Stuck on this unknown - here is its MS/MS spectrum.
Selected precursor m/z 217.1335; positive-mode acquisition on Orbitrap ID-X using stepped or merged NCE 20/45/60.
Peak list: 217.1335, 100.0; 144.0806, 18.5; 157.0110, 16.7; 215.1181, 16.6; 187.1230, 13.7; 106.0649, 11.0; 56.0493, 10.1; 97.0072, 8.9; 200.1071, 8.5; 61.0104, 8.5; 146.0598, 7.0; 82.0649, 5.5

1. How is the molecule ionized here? [M+H]+
2. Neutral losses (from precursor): CH2O (formaldehyde) to 187.1230
3. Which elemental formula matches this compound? C13H16N2O
4. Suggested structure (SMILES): O=C1Nc2ccccc2CC12CCNCC2
